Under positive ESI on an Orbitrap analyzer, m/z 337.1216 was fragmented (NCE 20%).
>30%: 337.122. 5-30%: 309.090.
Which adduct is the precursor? [M+H]+
Formula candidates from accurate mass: C16H20N2O4S (-0.2 ppm), C19H17ClN4 (+0.4 ppm), C16H17F5O2 (-1.6 ppm), C13H21FN2O5S (-3.6 ppm), C9H23ClFN4O4P (+4.1 ppm); 41 CHNOPSFCl formulas within 5 ppm
Which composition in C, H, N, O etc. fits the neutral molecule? C16H20N2O4S
Parent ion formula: C16H21N2O4S+
Identify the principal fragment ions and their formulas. 309.090 C14H17N2O4S+
What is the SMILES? CCOC(=O)c1sc(=Nc2ccc(OC)cc2)n(CCO)c1C
